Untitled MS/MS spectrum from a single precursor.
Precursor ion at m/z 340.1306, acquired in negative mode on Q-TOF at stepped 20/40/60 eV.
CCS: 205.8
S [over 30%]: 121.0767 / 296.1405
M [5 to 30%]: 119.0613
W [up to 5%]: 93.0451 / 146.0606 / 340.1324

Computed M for [M-H]-: 340.1306 + 1.0073 = 341.1379
Of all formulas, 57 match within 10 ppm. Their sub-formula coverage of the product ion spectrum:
C18H19N3O4 +0.9 ppm, 100%
C11H19N9O2S -1.1 ppm, 100%
C15H20FN3O5 -2.4 ppm, 100%
C13H20ClN7O2 +3.4 ppm, 100%
C12H20N7O3P +4.0 ppm, 100%
Coverage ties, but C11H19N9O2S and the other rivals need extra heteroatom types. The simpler C18H19N3O4 is right (+0.9 ppm; RDBE 11).
Fragment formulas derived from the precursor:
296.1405 C17H18N3O2-, loss of carbon dioxide (CO2)
121.0767 C7H9N2-, loss of C11H9NO4
119.0613 C7H7N2-, loss of C11H11NO4
93.0451 C5H5N2-, loss of C13H13NO4
Substructures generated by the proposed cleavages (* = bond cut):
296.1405 *C(NC(=O)c1cnn2c1CCCC2)c1ccc2c(c1)CCO2
121.0767 *c1cnn2c1CCCC2
119.0613 *c1cnn2c1CCCC2
This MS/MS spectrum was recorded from O=C(NC(C(=O)O)c1ccc2c(c1)CCO2)c1cnn2c1CCCC2, which has the formula C18H19N3O4.
FYI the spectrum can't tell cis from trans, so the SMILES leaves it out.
